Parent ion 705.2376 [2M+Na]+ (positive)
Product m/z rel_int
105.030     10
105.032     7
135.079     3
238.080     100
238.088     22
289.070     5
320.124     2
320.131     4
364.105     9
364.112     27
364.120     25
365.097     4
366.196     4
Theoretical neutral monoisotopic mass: 341.1239. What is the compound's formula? C17H18F3NO3. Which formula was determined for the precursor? C34H36F6N2NaO6+. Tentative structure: O=C(O)C1(C(=O)N2CCC(c3ccccc3C(F)(F)F)C2)CCC1. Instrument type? Bruker timsTOF Pro 2. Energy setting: 60 eV. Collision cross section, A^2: 256.9.
